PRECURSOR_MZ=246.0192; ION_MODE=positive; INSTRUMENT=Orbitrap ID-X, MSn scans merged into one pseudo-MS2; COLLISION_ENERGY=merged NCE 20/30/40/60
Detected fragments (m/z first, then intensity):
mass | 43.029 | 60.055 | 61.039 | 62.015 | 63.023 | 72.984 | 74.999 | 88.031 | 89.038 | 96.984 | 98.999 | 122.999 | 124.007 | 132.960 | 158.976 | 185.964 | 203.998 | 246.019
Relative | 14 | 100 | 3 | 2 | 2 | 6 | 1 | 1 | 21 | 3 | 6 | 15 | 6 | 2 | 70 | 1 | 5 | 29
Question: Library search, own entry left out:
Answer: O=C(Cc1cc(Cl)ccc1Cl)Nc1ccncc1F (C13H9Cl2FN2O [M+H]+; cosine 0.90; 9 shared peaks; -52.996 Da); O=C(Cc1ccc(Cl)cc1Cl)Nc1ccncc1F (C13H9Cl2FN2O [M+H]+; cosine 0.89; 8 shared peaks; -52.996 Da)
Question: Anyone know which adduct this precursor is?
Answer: [M+H]+
Question: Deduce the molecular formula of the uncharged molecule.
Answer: C9H9Cl2N3O
Question: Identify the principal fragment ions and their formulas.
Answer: 158.976 C7H5Cl2+; 89.038 C7H5+; 60.055 CH6N3+
Question: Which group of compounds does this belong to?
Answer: Halobenzenes
Question: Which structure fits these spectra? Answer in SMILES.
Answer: c1ccc(Cl)c(CC(=O)N=C(N)N)c1Cl
Question: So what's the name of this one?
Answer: guanfacine
